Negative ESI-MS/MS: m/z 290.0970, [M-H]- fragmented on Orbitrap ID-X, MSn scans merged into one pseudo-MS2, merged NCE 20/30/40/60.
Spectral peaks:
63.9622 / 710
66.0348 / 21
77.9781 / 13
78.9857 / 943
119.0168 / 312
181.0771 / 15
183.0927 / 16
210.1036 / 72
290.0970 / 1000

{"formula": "C14H17N3O2S", "rdbe": "8", "groups": "sulfone, benzene ring, pyrimidine", "smiles": "Cc1ccc2ncnc(NCC3(S(C)(=O)=O)CC3)c2c1"}
